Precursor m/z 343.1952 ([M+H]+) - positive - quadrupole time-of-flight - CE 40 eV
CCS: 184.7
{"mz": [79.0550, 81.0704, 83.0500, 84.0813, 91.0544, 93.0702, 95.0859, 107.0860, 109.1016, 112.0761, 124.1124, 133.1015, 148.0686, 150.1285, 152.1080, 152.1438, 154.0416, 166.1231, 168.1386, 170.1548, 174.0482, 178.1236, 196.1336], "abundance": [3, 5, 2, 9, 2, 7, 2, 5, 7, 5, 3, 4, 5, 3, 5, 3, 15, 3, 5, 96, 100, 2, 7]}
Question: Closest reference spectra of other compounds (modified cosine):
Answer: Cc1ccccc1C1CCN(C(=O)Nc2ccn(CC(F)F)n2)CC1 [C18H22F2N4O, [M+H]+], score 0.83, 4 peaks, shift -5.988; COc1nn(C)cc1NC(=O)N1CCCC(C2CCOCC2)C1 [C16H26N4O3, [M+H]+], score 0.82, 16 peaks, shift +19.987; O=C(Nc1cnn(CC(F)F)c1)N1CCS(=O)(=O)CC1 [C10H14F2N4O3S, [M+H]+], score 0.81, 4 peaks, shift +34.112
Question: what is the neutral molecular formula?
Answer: C16H24F2N4O2
Question: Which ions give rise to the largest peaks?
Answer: 174.0482 C6H6F2N3O+; 170.1548 C10H20NO+; 154.0416 C6H5FN3O+; 93.0702 C7H9+; 84.0813 C5H10N+
Question: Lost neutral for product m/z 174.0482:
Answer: C10H19NO
Question: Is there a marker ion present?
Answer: 84.0813 = tetrahydropyridinium (piperidine type)
Question: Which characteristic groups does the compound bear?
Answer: urea, piperidine, pyrazole
Question: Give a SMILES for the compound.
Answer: O=C(Nc1ccn(CC(F)F)n1)N1CCCC(C2CCOCC2)C1
Question: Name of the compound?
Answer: N-[1-(2,2-difluoroethyl)-1H-pyrazol-3-yl]-3-(oxan-4-yl)piperidine-1-carboxamide
